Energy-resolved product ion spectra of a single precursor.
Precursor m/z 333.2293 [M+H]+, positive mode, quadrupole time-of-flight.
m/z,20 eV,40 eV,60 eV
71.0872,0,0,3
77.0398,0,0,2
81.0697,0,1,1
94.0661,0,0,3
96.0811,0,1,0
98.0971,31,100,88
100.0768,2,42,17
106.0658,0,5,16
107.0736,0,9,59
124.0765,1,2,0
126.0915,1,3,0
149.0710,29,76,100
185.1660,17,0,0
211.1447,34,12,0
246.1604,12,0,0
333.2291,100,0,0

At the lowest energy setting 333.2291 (C18H29N4O2+) is the base peak; at the highest, 149.0710 (C8H9N2O+) is.
fragments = 246.1604 C14H20N3O+, 211.1447 C11H19N2O2+, 185.1660 C10H21N2O+, 149.0710 C8H9N2O+, 107.0736 C7H9N+, 106.0658 C7H8N+, 100.0768 C5H10NO+, 98.0971 C6H12N+
formula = C18H28N4O2
smiles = Cc1cncc(CNC(=O)N2CCC(CN3CCOCC3)CC2)c1
